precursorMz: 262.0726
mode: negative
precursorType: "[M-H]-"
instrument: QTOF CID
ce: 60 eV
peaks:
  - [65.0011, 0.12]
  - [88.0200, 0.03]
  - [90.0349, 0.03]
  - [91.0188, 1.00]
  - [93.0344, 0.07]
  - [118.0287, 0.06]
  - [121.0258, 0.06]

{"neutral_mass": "263.0794", "precursor_ion": "C13H12NO5-", "fragments": "118.0287 C7H4NO-; 93.0344 C6H5O-; 91.0188 C6H3O-", "formula": "C13H13NO5", "rdbe": "8", "groups": "carboxylic acid; amide; benzene ring; pyrrolidine", "smiles": "O=C(O)C1CCN(C(=O)c2ccc3c(c2)OCO3)C1"}
